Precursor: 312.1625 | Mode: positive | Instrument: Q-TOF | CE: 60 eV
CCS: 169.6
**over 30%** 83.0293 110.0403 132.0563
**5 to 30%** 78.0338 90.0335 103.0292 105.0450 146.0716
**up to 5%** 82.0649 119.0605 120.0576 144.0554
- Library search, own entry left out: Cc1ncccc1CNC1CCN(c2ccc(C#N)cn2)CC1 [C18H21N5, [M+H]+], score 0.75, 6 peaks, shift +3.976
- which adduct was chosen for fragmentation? [M+H]+
- Provide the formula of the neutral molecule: C17H18FN5
- Label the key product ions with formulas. 146.0716 C8H8N3+; 132.0563 C7H6N3+; 119.0605 C7H7N2+; 110.0403 C6H5FN+; 105.0450 C6H5N2+; 103.0292 C6H3N2+; 90.0335 C6H4N+; 78.0338 C5H4N+
- Structure, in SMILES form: N#Cc1cccnc1N1CCCN(Cc2ccc(F)nc2)CC1
